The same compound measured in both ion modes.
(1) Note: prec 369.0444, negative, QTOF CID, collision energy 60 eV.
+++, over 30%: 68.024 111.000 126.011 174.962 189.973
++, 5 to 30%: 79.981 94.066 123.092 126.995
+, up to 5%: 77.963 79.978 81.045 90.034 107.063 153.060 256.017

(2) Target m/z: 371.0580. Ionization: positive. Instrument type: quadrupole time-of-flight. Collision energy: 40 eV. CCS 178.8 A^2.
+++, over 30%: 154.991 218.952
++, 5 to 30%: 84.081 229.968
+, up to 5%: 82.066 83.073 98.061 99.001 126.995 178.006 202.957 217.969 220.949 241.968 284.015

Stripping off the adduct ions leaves 370.0517 from 369.0444 as [M-H]-; 370.0507 from 371.0580 as [M+H]+.
{"formula": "C14H15ClN4O4S", "fragments": "from the [M-H]- precursor, 189.973 C6H5ClNO2S-, 174.962 C6H4ClO2S-, 123.092 C7H11N2-, 111.000 C6H4Cl-, 68.024 C2H2N3-", "name": "4-chloro-2-{[3-(1H-1,2,3-triazol-1-yl)piperidin-1-yl]sulfonyl}benzoic acid", "smiles": "O=C(O)c1ccc(Cl)cc1S(=O)(=O)N1CCCC(n2ccnn2)C1"}
